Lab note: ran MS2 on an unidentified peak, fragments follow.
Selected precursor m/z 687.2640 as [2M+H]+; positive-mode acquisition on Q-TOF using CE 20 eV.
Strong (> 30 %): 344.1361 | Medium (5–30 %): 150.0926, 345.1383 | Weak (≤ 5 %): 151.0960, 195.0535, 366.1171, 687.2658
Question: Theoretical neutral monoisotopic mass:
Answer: 343.1281
Question: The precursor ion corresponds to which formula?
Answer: C32H35N10O8+
Question: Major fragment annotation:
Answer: 150.0926 C9H12NO+
Question: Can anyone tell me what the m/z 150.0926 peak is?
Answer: C9H12NO+
Question: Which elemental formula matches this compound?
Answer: C16H17N5O4
Question: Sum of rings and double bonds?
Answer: 11
Question: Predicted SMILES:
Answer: COc1cccc(CC(N)c2nc(-c3cn(C)c(=O)[nH]c3=O)no2)c1
Question: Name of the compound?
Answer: 5-{5-[1-amino-2-(3-methoxyphenyl)ethyl]-1,2,4-oxadiazol-3-yl}-1-methyl-1,2,3,4-tetrahydropyrimidine-2,4-dione
